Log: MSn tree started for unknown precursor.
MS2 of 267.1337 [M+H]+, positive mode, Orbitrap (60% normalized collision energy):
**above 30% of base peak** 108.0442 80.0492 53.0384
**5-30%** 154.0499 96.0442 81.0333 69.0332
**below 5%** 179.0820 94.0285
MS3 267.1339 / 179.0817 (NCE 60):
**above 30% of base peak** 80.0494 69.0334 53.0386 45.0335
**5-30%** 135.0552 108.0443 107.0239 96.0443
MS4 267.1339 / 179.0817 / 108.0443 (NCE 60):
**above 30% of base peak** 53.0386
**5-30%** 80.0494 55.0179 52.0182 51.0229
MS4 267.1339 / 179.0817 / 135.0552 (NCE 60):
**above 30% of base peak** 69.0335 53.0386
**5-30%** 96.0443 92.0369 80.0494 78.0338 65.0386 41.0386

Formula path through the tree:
C13H19N2O4+, minus C4H8O2 gives C9H11N2O2+, minus C3H5NO gives C6H6NO+
C13H19N2O4+, minus C4H8O2 gives C9H11N2O2+, minus C2H4O gives C7H7N2O+
Write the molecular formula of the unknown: C13H18N2O4. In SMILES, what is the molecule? COCC1CN(C(=O)c2ncoc2C2CC2)CCO1.
